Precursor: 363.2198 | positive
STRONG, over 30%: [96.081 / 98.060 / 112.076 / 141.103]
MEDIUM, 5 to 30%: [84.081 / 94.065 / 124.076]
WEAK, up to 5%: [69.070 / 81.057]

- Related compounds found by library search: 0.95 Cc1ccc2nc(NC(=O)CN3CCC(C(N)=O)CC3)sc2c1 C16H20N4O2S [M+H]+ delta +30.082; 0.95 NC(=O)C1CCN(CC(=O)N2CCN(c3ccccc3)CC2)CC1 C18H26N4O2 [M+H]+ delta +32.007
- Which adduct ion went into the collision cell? [M+H]+
- Which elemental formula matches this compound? C19H27FN4O2
- Note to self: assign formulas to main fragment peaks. 141.103 C7H13N2O+, 98.060 C5H8NO+, 96.081 C6H10N+
- Functional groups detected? amide, tertiary amine, aniline nitrogen, benzene ring, piperidine, piperazine, aryl fluoride
- Give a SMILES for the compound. NC(=O)C1CCN(CCC(=O)N2CCN(c3ccc(F)cc3)CC2)CC1
- Which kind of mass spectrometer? Bruker timsTOF Pro 2
- Energy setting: 60 eV
- CCS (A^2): 195.6
